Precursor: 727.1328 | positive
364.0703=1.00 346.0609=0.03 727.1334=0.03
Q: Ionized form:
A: [2M+H]+
Q: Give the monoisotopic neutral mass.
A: 363.0622
Q: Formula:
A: C16H14ClN3O5
Q: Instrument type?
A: Bruker timsTOF Pro 2
Q: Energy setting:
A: 20 eV
Q: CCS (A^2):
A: 241.9
